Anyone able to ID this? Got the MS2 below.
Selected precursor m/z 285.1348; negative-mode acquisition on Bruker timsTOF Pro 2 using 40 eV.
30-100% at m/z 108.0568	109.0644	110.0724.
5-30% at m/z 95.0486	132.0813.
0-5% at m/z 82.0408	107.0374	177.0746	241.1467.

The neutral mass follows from [M-H]- as 285.1348 + 1.0073 = 286.1421 Da.
Accurate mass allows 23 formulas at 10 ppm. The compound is C15H18N4O2 (-3.1 ppm, 9 rings plus double bonds).
Main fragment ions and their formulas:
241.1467 C14H17N4-, loss of carbon dioxide (CO2)
132.0813 C9H10N-, loss of C6H7N3O2
110.0724 C5H8N3-, loss of C10H9NO2
109.0644 C7H9O-, loss of C8H8N4O
108.0568 C5H6N3-, loss of C10H11NO2
Give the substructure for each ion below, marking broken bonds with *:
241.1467 *C1CN(C(C)c2nc(C)n[nH]2)Cc2ccccc21
132.0813 *C1CN(*)Cc2ccccc21
110.0724 *C(C)c1nc(C)n[nH]1
108.0568 *C(C)c1nc(C)n[nH]1
The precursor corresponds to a C15H18N4O2 species with structure Cc1n[nH]c(C(C)N2Cc3ccccc3C(C(=O)O)C2)n1.
